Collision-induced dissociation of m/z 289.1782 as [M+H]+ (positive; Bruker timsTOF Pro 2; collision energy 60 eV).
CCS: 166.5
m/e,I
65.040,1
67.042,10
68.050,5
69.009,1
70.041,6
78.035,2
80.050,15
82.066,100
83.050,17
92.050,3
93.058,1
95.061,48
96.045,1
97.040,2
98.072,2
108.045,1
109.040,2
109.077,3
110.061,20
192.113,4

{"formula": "C14H20N6O", "name": "3-cyclopropyl-5-{1-[(1-ethyl-1H-1,2,4-triazol-5-yl)methyl]pyrrolidin-3-yl}-1,2,4-oxadiazole", "smiles": "CCn1ncnc1CN1CCC(c2nc(C3CC3)no2)C1"}
